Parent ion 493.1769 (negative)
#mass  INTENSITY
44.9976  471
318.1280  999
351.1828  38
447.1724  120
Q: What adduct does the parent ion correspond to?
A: [M+HCOO]-
Q: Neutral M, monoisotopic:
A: 448.1780
Q: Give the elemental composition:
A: C21H28N4O5S
Q: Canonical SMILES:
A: C1CN(C(=O)NC(C)C(=O)OC)CCCN1C1=NS(=O)(=O)C(c2ccc(C)cc2)=C1C
Q: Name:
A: METHYL N-({4-[4-METHYL-5-(4-METHYLPHENYL)-1,1-DIOXIDO-3-ISOTHIAZOLYL]-1,4-DIAZEPAN-1-YL}CARBONYL)ALANINATE
Q: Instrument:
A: Orbitrap ID-X
Q: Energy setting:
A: NCE 20%
